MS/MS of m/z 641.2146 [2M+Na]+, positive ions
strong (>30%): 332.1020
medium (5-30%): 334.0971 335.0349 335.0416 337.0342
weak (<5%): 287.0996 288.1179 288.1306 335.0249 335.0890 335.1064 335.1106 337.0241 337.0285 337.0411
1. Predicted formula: C16H20ClNO3
2. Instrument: Bruker timsTOF Pro 2
3. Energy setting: 40 eV
4. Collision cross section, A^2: 235.3
